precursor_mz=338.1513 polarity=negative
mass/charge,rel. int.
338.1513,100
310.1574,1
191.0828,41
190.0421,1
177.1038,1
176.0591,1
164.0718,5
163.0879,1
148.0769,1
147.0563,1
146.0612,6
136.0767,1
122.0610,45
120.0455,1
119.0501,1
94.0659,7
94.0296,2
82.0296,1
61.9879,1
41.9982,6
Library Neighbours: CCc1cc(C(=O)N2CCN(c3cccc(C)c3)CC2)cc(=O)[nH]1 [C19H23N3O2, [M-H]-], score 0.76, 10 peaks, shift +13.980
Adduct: [M-H]-
Neutral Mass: 339.1583
Candidate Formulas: C19H21N3O3 (+0.8 ppm), C14H22ClN7O (+3.4 ppm), C14H21F4N3O2 (+4.7 ppm); 23 CHNOPSFCl formulas within 5 ppm
Formula: C19H21N3O3
Fragments: 191.0828 C10H11N2O2-; 146.0612 C9H8NO-; 122.0610 C7H8NO-; 94.0659 C6H8N-; 41.9982 CNO-
Smiles: CCc1cc(C(=O)N2CCN(C(=O)c3ccccc3)CC2)cc(=O)[nH]1
Instrument: Orbitrap ID-X
Collision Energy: NCE 20/45/60 merged
